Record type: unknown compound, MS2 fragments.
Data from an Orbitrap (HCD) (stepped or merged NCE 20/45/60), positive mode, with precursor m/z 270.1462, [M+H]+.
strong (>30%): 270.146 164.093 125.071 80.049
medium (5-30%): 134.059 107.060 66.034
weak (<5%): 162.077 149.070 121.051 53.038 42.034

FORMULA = C13H15N7
SMILES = Cc1cnc(Cn2cnc3c(N(C)C)ncnc32)cn1
